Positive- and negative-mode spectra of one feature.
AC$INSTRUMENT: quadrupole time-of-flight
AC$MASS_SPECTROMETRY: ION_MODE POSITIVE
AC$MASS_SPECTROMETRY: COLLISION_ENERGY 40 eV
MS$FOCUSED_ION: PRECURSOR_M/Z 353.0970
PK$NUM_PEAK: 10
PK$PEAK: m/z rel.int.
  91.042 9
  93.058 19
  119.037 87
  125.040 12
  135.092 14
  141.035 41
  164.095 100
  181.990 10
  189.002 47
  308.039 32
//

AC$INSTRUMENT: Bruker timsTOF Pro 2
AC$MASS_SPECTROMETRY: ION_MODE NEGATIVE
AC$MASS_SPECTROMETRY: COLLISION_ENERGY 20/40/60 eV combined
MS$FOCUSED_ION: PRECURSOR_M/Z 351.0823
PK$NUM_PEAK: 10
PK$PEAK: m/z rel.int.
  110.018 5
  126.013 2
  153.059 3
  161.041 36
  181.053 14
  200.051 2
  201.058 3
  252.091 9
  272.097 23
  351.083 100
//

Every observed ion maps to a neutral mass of 352.0897 from 353.0970 as [M+H]+; 352.0896 from 351.0823 as [M-H]-.
Question: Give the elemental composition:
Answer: C16H17FN2O4S
Question: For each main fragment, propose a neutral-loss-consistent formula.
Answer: from the [M-H]- precursor, 110.018 C6H3FO-
Question: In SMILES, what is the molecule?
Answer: Fc1cc(OC)ccc1S(=O)(=O)Nc1ccc(C(=O)NCC)cc1
